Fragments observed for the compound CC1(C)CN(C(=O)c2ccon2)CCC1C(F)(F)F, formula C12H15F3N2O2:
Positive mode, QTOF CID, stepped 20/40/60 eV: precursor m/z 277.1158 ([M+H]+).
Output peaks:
> 96.0087		43 (C4H2NO2+)
> 97.0456		3
> 125.0767		3
> 132.0626		2 (C6H8F2N+)
> 142.1033		7 (C8H13FN+)
> 152.0688		19 (C6H9F3N+)
> 166.0844		7 (C7H11F3N+)
> 237.1040		26 (C12H14FN2O2+)
> 277.1168		100 (C12H16F3N2O2+)
Collision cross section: 153.6
